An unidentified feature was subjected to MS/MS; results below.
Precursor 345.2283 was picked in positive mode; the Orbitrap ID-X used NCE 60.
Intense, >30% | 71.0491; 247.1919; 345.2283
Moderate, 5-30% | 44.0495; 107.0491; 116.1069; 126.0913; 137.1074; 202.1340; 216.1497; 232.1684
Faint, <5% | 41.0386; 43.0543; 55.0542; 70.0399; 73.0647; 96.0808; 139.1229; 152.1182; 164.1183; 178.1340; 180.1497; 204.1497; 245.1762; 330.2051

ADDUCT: [M+H]+
FORMULA: C19H28N4O2
GROUPS: amide; aniline nitrogen; pyrrolidine
SMILES: CC(C)(C)c1ccc(N2CC3CN(C(=O)C4CCCO4)CC3C2)nn1
